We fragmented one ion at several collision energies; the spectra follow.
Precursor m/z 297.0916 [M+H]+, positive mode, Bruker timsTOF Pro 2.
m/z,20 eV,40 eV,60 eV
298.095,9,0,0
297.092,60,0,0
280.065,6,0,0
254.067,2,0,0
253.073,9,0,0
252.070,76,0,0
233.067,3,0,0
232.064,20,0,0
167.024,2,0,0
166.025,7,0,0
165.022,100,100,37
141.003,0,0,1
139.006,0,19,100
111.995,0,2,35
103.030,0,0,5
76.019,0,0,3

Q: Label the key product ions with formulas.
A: 252.070 C12H12ClFN3+; 232.064 C12H11ClN3+; 165.022 C8H6ClN2+
Q: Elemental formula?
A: C13H14ClFN4O
Q: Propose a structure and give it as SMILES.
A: NC(=O)C1CC(F)CN1Cc1cn2cc(Cl)ccc2n1
